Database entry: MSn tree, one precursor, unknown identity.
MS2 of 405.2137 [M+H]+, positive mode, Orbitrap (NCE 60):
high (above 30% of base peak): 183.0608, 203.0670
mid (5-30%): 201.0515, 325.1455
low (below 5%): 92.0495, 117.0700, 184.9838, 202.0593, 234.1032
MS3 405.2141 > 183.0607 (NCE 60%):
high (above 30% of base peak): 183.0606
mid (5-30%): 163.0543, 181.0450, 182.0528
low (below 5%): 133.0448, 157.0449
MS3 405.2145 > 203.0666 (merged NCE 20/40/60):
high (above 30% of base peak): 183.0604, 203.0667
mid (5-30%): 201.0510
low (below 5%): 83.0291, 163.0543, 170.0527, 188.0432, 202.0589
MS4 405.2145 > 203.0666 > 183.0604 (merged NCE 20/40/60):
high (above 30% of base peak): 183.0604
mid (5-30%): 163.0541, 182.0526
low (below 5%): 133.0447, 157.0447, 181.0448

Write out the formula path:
C26H27F2N2+ -(C13H19FN2)-> C13H8F+
C26H27F2N2+ -(C13H18N2)-> C13H9F2+ -(FH)-> C13H8F+
Molecular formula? C26H26F2N2. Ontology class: Diphenylmethanes. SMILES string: Fc1ccc(C(c2ccc(F)cc2)N2CCN(CC=Cc3ccccc3)CC2)cc1. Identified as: flunarizine.
